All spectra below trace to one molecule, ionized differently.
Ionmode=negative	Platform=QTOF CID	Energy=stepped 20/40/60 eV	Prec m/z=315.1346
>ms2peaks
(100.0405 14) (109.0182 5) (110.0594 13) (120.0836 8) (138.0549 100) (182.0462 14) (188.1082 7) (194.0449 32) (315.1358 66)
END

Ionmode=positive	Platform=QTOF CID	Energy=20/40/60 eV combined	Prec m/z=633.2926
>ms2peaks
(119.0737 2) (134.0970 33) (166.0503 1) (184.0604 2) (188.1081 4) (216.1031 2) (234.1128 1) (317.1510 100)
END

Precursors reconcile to 316.1419 from 315.1346 as [M-H]-, 316.1427 from 633.2926 as [2M+H]+.
formula: C17H20N2O4
fragments: from the [2M+H]+ precursor, 317.1510 C17H21N2O4+, 188.1081 C12H14NO+, 134.0970 C9H12N+
name: 1-[1-(2-ethylphenyl)-5-oxopyrrolidine-3-amido]cyclopropane-1-carboxylic acid
smiles: CCc1ccccc1N1CC(C(=O)NC2(C(=O)O)CC2)CC1=O
